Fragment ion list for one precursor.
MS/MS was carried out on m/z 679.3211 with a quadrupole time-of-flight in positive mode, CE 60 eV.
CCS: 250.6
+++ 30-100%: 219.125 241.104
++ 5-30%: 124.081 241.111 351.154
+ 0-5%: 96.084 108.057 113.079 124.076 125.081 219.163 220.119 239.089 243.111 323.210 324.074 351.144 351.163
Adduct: [2M+Na]+
Formula: C16H20N6O2
Rdbe: 10
Groups: amide, tertiary amine, piperidine, pyrimidine
Smiles: O=C(Nc1ncccn1)C1CCN(Cc2nc(C3CC3)no2)CC1
